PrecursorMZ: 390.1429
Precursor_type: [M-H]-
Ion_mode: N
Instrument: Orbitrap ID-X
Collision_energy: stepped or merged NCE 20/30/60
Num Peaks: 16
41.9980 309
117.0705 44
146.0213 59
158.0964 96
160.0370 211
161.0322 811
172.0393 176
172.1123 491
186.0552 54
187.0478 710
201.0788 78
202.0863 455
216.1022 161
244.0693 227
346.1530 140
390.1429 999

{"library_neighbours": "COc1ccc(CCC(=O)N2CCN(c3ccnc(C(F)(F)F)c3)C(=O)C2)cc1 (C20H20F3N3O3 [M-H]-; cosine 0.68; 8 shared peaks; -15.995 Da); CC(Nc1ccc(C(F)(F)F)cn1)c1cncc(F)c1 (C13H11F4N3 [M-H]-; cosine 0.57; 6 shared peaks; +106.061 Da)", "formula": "C20H20F3N3O2", "fragments": "187.0478 C8H6F3N2-, 172.1123 C12H14N-, 161.0322 C6H4F3N2-", "rdbe": "11", "name": "4-(2-Phenylbutanoyl)-1-[2-(trifluoromethyl)pyridin-4-yl]piperazin-2-one", "smiles": "CCC(C(=O)N1CCN(c2ccnc(C(F)(F)F)c2)C(=O)C1)c1ccccc1"}
